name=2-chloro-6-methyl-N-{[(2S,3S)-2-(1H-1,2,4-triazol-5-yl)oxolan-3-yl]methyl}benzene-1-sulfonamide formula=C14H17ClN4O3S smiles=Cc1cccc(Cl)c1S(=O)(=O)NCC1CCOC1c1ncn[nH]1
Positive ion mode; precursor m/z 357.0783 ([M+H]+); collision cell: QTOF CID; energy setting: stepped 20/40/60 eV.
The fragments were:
INTENSE: 357.0786 [C14H18ClN4O3S+] 122.0720 [C6H8N3+] 125.0160 140.0826 [C6H10N3O+] 152.0827 [C7H10N3O+] | MODERATE: 188.9780 [C7H6ClO2S+] 89.0390 [C7H5+]
